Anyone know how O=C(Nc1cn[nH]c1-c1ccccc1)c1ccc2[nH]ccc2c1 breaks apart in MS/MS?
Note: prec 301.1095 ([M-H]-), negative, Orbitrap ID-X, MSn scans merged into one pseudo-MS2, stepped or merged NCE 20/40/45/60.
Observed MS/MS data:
| Peak m/z | Rel. Int. |
| ---: | ---: |
| 116.050 | 100 |
| 141.046 | 8 |
| 184.051 | 6 |
| 301.109 | 31 |
